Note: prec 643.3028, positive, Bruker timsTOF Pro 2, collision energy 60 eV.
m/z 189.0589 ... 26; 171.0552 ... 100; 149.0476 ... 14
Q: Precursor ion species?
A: [2M+H]+
Q: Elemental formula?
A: C19H19N3O2
Q: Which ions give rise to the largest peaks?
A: 171.0552 C10H7N2O+
Q: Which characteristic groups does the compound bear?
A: amide, methoxy, benzene ring, pyrazole
Q: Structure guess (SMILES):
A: c1cccc(-n2ccc(C(=O)Nc3cc(C)c(OC)cc3C)n2)c1
